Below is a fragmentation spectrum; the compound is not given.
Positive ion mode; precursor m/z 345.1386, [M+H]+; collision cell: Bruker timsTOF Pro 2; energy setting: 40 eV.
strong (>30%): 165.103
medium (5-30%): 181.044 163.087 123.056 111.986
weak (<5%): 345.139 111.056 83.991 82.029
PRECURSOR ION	C17H21N4O2S+
FORMULA	C17H20N4O2S
GROUPS	amide; aniline nitrogen; pyridine; pyrrolidine
SMILES	O=C(c1ccsn1)N1CCC(Oc2cccnc2N2CCCC2)C1
